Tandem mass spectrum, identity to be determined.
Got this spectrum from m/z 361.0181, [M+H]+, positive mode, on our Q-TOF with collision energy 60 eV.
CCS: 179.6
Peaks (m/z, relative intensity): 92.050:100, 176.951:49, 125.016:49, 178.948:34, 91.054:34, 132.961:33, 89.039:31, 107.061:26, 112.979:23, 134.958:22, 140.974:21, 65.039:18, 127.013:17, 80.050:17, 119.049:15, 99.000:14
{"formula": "C14H14Cl2N2O3S", "groups": "sulfonamide; benzene ring; pyridine; aryl chloride", "smiles": "CCOc1c(S(=O)(=O)NCc2ccccn2)ccc(Cl)c1Cl"}
